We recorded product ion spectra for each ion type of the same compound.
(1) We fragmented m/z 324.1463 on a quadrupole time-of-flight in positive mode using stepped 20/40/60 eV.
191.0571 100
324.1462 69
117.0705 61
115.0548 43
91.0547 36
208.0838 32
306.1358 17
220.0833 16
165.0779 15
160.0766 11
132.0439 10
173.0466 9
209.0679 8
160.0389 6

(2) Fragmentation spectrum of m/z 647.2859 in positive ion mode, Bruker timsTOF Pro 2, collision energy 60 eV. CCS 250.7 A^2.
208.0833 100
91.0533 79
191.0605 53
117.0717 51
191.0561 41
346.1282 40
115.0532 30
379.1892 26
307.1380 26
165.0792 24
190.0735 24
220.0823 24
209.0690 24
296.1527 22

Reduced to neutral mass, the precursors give 323.1390 from 324.1463 as [M+H]+, 323.1393 from 647.2859 as [2M+H]+.
So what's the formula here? C17H17N5O2. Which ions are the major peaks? from the [M+H]+ precursor, 208.0838 C8H10N5O2+, 191.0571 C8H7N4O2+, 117.0705 C9H9+, 115.0548 C9H7+, 91.0547 C7H7+. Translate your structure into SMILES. O=C(NC1CC1c1ccccc1)c1nc2ncc(CCO)cn2n1.
